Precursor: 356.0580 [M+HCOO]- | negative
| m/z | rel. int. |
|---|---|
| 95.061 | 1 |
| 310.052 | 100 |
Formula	C14H15Cl2N3O
Smiles	Cc1cc(C)n(CCC(=O)Nc2cc(Cl)cc(Cl)c2)n1
Instrument	Orbitrap ID-X
Collision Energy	NCE 20%
